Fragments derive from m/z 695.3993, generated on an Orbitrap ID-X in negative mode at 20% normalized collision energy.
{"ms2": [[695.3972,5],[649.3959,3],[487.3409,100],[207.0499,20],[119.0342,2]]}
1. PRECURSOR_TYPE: [M+HCOO]-
2. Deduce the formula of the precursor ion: C37H59O12-
3. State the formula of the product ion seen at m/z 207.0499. C7H11O7-
4. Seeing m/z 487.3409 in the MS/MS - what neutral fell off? C7H12O7
5. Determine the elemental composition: C36H58O10
6. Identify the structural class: Prenol lipids / Terpene glycosides
7. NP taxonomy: Terpenoids / Triterpenoids
8. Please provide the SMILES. CC1CCC2(C(=O)OC3OC(CO)C(O)C(O)C3O)CCC3(C)C(=CCC4C5(C)CC(O)C(O)C(C)(C)C5CCC43C)C2C1(C)O
9. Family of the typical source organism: Rosaceae
